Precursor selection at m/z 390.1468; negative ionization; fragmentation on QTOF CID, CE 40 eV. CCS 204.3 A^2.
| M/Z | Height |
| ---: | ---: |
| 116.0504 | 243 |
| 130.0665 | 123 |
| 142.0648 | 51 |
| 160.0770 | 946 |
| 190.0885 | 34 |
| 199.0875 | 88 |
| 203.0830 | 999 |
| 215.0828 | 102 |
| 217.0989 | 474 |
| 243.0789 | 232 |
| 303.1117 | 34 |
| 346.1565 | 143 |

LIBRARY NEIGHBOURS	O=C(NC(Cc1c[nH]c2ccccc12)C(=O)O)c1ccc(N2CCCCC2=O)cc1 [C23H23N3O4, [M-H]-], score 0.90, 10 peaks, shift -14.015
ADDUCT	[M-H]-
CANDIDATE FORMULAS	C22H21N3O4 (+2.2 ppm), C14H22F5N3O4 (+2.6 ppm), C13H29NO10S (+7.3 ppm), C15H26FN5O2S2 (+7.4 ppm); 110 CHNOPSFCl formulas within 10 ppm
FORMULA	C22H21N3O4
FRAGMENTS	346.1565 C21H20N3O2-, 243.0789 C13H11N2O3-, 217.0989 C12H13N2O2-, 215.0828 C12H11N2O2-, 203.0830 C11H11N2O2-, 160.0770 C10H10NO-, 130.0665 C9H8N-, 116.0504 C8H6N-
SMILES	C1CCC(=O)N1c1ccc(C(=O)NC(Cc2c[nH]c3ccccc23)C(=O)O)cc1
